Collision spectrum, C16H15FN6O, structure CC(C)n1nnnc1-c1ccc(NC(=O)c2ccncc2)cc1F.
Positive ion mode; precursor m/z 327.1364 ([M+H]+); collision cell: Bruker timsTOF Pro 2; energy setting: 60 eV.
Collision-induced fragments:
Dominant, > 30 %: [79.0417 / 78.0340]
Intermediate, 5–30 %: [106.0290 / 151.0545 / 96.0447 / 124.0439 / 138.0353]
Minor, ≤ 5 %: [242.0734 / 97.0325 / 214.0782 / 187.0679 / 188.0744 / 105.0451]
Collision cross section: 181.8
